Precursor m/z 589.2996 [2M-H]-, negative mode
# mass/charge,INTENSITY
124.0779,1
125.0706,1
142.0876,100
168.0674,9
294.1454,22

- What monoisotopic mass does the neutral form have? 295.1532
- Give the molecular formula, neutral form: C14H21N3O4
- Determine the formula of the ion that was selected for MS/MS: C28H41N6O8-
- Which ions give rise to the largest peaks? 294.1454 C14H20N3O4-; 168.0674 C8H10NO3-; 142.0876 C7H12NO2-
- What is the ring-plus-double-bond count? 6
- Structure, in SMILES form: CC(C)c1cc(NC(=O)NC2CCC(C(=O)O)CC2)no1
- Which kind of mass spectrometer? Bruker timsTOF Pro 2
- Energy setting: 40 eV
- CCS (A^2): 254.6
